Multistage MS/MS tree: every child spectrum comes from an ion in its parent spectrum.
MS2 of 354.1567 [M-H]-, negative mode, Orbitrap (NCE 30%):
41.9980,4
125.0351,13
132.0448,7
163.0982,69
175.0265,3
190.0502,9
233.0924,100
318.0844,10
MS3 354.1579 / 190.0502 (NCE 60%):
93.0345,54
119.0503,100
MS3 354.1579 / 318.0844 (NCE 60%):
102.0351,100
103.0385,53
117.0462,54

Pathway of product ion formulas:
C18H20N5O3-, minus C8H12N4 gives C10H8NO3-
Neutral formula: C18H21N5O3
Canonical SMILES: COc1ccccc1C(=O)NCC(=O)N1CCn2c(nnc2C2CC2)C1
